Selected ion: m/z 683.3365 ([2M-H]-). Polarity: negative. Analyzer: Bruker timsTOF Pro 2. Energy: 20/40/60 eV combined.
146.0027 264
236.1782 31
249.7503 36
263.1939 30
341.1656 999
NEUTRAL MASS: 342.1726
FORMULA: C15H26N4O3S
NAME: N-(3-cyclohexylpropyl)-3-(4-sulfamoyl-1H-pyrazol-1-yl)propanamide
SMILES: NS(=O)(=O)c1cnn(CCC(=O)NCCCC2CCCCC2)c1
